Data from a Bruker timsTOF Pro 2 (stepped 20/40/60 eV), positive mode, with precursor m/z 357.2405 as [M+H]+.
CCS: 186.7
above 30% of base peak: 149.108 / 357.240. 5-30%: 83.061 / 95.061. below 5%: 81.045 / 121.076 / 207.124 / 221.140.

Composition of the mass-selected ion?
C19H29N6O+
Suggest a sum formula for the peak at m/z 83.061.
C4H7N2+
Formula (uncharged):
C19H28N6O
Please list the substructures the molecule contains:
secondary amine; pyrazole
Translate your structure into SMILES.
c1cc(CNCC2CCC(c3nc(C4CC4)n[nH]3)O2)n(CC2CCC2)n1
